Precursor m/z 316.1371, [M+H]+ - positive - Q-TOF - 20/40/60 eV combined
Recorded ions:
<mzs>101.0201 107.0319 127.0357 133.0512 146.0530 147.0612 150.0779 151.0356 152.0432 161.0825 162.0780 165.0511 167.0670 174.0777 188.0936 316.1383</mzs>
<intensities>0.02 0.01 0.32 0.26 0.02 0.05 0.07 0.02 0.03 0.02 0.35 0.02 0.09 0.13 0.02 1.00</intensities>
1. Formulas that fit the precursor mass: C11H21N7S2 (-0.5 ppm), C16H15F2N5 (+0.9 ppm), C10H25N3O4S2 (+3.7 ppm), C11H22FNO8 (-9.9 ppm); 41 CHNOPSFCl formulas within 10 ppm
2. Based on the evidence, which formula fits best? C16H15F2N5
3. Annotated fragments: 174.0777 C8H8N5+, 167.0670 C10H9F2+, 162.0780 C7H8N5+, 133.0512 C6H5N4+, 127.0357 C7H5F2+
4. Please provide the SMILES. Cn1ncc2c(N3CC(Cc4ccc(F)c(F)c4)C3)ncnc21
